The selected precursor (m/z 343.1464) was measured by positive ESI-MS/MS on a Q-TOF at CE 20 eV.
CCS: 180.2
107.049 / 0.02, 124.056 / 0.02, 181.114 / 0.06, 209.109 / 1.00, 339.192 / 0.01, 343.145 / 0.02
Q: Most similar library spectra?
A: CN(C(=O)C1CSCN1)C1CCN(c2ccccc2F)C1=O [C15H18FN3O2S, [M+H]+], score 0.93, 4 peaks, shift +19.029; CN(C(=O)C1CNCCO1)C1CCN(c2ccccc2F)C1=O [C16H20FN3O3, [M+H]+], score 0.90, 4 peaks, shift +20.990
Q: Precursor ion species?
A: [M+H]+
Q: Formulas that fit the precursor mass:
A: C13H27ClN2O4S (+3.3 ppm), C19H19FN2O3 (+3.4 ppm), C14H25F2O5P (-4.8 ppm), C14H20ClFN6O (+5.9 ppm), C17H27O3PS (-8.0 ppm); 65 CHNOPSFCl formulas within 10 ppm
Q: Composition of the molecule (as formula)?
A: C19H19FN2O3
Q: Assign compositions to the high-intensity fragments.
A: 209.109 C11H14FN2O+; 181.114 C10H14FN2+
Q: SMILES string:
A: CN(C(=O)Cc1cccc(O)c1)C1CCN(c2ccccc2F)C1=O
